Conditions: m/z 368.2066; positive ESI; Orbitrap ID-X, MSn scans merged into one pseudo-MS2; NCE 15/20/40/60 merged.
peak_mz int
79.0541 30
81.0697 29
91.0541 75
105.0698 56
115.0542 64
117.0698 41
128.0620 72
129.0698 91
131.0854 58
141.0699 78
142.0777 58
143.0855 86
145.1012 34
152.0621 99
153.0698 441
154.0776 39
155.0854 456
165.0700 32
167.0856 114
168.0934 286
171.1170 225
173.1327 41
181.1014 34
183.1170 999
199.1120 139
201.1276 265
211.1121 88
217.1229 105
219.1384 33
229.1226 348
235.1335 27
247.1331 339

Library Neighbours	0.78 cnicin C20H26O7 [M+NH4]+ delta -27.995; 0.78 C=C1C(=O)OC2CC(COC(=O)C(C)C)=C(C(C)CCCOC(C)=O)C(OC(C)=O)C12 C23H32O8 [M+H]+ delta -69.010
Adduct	[M+NH4]+
Formula	C19H26O6
Class	Lipids and lipid-like molecules > Prenol lipids > Terpene lactones
Smiles	C=C(C)C(=O)OC1CC(CO)CCCC(CO)=CC2OC(=O)C(=C)C21
Reported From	Sigesbeckia orientalis, Parkinsonia aculeata
